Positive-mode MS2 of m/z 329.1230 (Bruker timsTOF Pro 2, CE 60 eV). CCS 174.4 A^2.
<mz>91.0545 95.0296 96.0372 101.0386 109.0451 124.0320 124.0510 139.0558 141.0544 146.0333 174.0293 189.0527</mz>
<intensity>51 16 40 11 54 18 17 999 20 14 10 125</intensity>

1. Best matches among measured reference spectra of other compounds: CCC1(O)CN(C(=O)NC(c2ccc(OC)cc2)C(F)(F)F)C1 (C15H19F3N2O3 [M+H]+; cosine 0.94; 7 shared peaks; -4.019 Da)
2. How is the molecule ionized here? [M+H]+
3. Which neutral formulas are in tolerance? C16H19ClF2N2O (+1.0 ppm), C14H15F3N4O2 (+3.1 ppm), C15H24Cl2F2O (-4.6 ppm), C16H22ClFN2S (-5.8 ppm), C13H25FO4S2 (-6.4 ppm); 59 CHNOPSFCl formulas within 10 ppm
4. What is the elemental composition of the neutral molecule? C14H15F3N4O2
5. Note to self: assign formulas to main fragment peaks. 189.0527 C9H8F3O+; 91.0545 C7H7+
6. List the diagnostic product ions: 91.0545 = benzyl/tropylium
7. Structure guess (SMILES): C(=O)(Nc1ccn(C)n1)NC(c1ccc(OC)cc1)C(F)(F)F
